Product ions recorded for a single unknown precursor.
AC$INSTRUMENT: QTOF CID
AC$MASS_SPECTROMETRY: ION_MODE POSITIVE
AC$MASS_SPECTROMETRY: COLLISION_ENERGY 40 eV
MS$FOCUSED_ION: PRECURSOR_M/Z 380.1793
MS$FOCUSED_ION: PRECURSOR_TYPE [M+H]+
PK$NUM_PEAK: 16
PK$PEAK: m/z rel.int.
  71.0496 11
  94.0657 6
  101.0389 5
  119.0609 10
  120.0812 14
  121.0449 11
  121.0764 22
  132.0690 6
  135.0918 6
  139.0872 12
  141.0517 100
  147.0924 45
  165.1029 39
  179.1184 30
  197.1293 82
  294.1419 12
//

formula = C19H23F2N3O3
smiles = C(Cn1cc(C2OCCC2C(=O)NCCc2c(F)cccc2F)cn1)OC
